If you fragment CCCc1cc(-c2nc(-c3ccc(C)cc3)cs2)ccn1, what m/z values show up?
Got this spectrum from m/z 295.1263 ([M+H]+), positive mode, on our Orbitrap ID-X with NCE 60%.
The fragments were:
[91.054,2](C7H7+)  [104.062,3](C8H8+)  [147.026,8]  [148.034,21]  [265.080,7](C16H13N2S+)  [266.088,100](C16H14N2S+)  [267.096,2](C16H15N2S+)  [279.096,4](C17H15N2S+)  [295.127,16](C18H19N2S+)
